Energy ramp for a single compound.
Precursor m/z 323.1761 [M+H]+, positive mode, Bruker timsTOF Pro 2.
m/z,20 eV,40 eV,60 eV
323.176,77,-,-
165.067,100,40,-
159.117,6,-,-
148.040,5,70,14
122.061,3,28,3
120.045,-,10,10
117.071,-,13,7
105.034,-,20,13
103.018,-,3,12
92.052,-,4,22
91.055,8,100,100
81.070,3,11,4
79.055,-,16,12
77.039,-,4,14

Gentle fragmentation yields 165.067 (C8H9N2O2+) as the main ion, while stronger fragmentation makes 91.055 (C7H7+) the main ion.
- From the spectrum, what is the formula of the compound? C20H22N2O2
- Which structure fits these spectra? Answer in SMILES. NC(=O)c1cccc(C(=O)NC2CCC(c3ccccc3)CC2)c1
